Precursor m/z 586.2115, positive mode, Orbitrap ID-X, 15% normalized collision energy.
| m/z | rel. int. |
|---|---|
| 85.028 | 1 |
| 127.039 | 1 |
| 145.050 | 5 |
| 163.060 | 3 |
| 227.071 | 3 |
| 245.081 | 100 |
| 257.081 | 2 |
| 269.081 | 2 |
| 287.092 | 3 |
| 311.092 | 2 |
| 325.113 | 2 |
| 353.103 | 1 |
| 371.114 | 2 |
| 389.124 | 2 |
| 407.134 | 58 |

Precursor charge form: [M+NH4]+. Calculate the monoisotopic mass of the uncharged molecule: 568.1792. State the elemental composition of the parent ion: C26H36NO14+. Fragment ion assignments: 407.134 C20H23O9+, 287.092 C16H15O5+, 245.081 C14H13O4+, 145.050 C6H9O4+. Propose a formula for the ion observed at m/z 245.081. C14H13O4+. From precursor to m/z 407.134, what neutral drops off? C6H13NO5. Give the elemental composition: C26H32O14. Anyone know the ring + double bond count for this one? 11. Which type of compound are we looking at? Phenylpropanoids and polyketides > Stilbenes > Stilbene glycosides. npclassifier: Shikimates and Phenylpropanoids > Stilbenoids > Monomeric stilbenes. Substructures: phenol; alcohol; glycoside; benzene ring. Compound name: Mulberroside A. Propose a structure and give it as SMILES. OCC1OC(Oc2cc(O)cc(C=Cc3ccc(OC4OC(CO)C(O)C(O)C4O)cc3O)c2)C(O)C(O)C1O.
